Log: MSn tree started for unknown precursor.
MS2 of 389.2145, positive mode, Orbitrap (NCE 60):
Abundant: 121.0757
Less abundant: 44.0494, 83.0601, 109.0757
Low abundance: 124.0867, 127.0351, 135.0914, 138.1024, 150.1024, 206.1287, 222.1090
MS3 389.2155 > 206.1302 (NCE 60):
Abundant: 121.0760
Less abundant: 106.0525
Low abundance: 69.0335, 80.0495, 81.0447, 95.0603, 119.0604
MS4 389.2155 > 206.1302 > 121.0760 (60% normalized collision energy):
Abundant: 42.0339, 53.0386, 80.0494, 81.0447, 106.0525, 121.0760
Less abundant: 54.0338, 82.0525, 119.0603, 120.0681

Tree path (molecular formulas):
C21H27F2N4O+ -(C10H11F2N)-> C11H16N3O+ -(C4H7NO)-> C7H9N2+
In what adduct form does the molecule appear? [M+H]+
Molecular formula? C21H26F2N4O
What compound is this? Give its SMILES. Cn1ccnc1C1CN(CCCc2c(F)cccc2F)CC1NC(=O)C1CC1
